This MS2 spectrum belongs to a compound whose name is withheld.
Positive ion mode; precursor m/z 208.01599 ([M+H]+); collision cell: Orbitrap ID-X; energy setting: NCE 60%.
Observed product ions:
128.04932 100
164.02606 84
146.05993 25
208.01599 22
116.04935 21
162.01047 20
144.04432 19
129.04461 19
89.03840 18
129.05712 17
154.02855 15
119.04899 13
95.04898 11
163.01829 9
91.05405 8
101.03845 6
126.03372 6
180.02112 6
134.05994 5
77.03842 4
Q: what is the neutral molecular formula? C10H6ClNO2
Structure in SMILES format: O=C(O)c1ccc(Cl)c2ncccc12
Structure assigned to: 8-chloroquinoline-5-carboxylic acid
